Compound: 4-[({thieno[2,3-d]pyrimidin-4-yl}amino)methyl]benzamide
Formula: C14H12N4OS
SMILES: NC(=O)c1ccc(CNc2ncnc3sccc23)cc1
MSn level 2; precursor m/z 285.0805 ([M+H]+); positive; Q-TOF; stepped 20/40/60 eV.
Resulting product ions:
# S [>30%]
106.065 [C7H8N+]; 134.061 [C8H8NO+]; 285.081 [C14H13N4OS+]
# M [5-30%]
77.039 [C6H5+]; 79.054 [C6H7+]; 268.054 [C14H10N3OS+]
# W [<5%]
240.059 [C13H10N3S+]
